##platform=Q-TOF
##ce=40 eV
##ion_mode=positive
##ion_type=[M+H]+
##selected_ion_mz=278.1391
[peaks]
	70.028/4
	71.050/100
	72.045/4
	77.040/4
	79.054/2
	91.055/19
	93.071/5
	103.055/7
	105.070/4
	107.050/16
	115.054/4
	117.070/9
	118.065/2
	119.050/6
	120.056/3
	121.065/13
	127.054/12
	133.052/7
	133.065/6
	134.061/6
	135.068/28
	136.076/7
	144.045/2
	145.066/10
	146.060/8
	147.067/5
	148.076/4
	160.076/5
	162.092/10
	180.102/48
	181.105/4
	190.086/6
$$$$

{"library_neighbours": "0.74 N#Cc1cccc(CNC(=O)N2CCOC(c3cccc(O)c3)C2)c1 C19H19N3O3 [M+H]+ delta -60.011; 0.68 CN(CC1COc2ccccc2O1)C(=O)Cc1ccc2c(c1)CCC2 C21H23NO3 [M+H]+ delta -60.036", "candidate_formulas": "C15H19NO4 (+1.5 ppm), C13H24FNS2 (-5.8 ppm), C6H18F3N7S (+7.8 ppm); 15 CHNOPSFCl formulas within 10 ppm", "formula": "C15H19NO4", "precursor_ion": "C15H20NO4+", "fragments": "180.102 C10H14NO2+, 135.068 C8H9NO+, 71.050 C4H7O+", "diagnostic_ions": "91.055 = benzyl/tropylium", "groups": "amide, phenol, benzene ring, morpholine", "smiles": "O=C(C1CCCO1)N1CCOC(c2cccc(O)c2)C1"}
